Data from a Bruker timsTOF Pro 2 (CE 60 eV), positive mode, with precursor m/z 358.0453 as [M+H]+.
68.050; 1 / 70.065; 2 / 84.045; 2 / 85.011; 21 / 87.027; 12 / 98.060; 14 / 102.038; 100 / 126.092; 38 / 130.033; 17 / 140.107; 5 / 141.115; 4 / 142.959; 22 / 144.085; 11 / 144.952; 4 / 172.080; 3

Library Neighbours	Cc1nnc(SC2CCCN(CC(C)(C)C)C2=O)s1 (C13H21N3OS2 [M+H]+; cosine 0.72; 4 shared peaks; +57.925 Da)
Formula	C14H16ClN3O2S2
Smiles	CC(C)N1CCCC(Sc2nnc(-c3ccc(Cl)s3)o2)C1=O
